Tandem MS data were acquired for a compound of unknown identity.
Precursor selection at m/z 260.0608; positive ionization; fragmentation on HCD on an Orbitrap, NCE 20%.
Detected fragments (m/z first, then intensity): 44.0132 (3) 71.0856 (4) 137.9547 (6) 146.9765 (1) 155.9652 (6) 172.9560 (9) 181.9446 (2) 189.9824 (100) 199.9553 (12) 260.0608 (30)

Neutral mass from [M+H]+: 260.0608 - 1.0073 = 259.0535 Da.
Against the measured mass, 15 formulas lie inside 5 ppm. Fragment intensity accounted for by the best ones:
C7H12ClF2N3O3 0.0 ppm, 82%
C6H12F2N3O4P +0.7 ppm, 82%
C12H15Cl2NO +1.8 ppm, 82%
C11H15ClNO2P +2.4 ppm, 82%
C7H14FNO6S +3.6 ppm, 82%
Coverage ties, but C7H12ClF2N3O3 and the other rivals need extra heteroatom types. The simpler C12H15Cl2NO is right (+1.8 ppm; RDBE 5).
Identify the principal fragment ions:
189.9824 C7H6Cl2NO+, loss of C5H10
172.9560 C7H3Cl2O+, loss of C5H13N
71.0856 C5H11+, loss of C7H5Cl2NO
It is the C12H15Cl2NO compound drawn as CCCC(C)NC(=O)c1ccc(Cl)c(Cl)c1.
Which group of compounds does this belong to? Benzoic acids and derivatives
